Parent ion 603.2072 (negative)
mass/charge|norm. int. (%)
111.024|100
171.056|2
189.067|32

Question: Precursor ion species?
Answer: [2M-H]-
Question: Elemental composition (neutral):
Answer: C16H15FN2O3
Question: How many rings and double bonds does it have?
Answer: 10
Question: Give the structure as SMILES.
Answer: O=C(c1cccnc1O)N1CCC(Oc2cccc(F)c2)C1
Question: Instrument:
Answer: Bruker timsTOF Pro 2
Question: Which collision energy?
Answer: 60 eV
Question: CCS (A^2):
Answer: 251.0
